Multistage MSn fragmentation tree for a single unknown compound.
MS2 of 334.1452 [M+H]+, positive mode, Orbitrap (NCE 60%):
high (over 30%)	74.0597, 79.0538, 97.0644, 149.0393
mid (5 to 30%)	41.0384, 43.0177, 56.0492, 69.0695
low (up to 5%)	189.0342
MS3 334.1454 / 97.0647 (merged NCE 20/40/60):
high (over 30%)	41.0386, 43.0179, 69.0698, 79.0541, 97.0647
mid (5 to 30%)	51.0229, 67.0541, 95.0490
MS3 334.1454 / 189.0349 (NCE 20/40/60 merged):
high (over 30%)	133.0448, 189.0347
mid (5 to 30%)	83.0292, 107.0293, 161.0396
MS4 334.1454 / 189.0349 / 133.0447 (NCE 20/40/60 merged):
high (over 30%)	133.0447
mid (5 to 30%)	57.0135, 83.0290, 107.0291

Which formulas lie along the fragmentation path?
C18H21FNO4+, minus C12H12FNO3 gives C6H9O+
C18H21FNO4+, minus C7H15NO2 gives C11H6FO2+, minus C2O2 gives C9H6F+
{"formula": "C18H20FNO4", "smiles": "O=C(Cc1coc2cc(F)ccc12)N1CCOC2(CCCOC2)C1"}
